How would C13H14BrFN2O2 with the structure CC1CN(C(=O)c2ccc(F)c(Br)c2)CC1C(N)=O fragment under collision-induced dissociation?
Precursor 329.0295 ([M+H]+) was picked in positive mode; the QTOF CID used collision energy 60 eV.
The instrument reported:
**high** 172.940 [C6H3BrF+]
**mid** 94.022 [C6H3F+], 200.935 [C7H3BrFO+], 200.946
**low** 152.934
